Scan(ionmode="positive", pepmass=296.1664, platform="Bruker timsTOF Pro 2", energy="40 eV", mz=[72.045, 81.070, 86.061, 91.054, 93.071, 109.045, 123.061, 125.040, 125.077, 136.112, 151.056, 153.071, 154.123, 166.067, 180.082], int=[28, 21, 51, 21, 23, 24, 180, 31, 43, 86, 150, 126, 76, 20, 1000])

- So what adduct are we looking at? [M+H]+
- Possible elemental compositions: C11H26ClN5S (-2.1 ppm), C16H22FNO3 (+2.5 ppm), C13H27Cl2N3 (+3.1 ppm), C14H19F2N5 (-5.9 ppm), C9H25N7S2 (-7.3 ppm); 18 CHNOPSFCl formulas within 10 ppm
- So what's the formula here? C16H22FNO3
- Can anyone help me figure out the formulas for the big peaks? 180.082 C10H11FNO+; 153.071 C9H10FO+; 151.056 C9H8FO+; 136.112 C9H14N+; 123.061 C8H8F+
- Present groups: alcohol, tertiary amine, benzene ring, aryl fluoride
- What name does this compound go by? 1-[2-(6-fluoro-2,3,4,5-tetrahydro-1,4-benzoxazepin-4-yl)-1-hydroxyethyl]cyclopentan-1-ol
- SMILES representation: OC(CN1CCOc2cccc(F)c2C1)C1(O)CCCC1
